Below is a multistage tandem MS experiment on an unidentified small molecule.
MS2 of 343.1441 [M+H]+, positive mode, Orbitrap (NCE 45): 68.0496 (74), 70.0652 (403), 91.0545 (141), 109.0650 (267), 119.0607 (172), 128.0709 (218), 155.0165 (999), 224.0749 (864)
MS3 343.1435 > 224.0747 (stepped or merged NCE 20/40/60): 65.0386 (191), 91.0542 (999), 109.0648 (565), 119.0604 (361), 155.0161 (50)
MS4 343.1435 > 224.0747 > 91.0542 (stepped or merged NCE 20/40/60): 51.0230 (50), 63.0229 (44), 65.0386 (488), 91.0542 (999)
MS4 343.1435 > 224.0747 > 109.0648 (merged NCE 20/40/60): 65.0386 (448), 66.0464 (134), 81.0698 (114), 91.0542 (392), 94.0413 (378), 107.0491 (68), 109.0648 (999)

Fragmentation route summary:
C14H23N4O4S+ -(C3H9N3O2)-> C11H14NO2S+ -(C4H7NO2S)-> C7H7+
Question: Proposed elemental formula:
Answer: C14H22N4O4S
Question: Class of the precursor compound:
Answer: Amino acids, peptides, and analogues
Question: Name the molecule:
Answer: Tame
Question: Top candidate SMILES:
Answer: COC(=O)C(CCCN=C(N)N)NS(=O)(=O)c1ccc(C)cc1
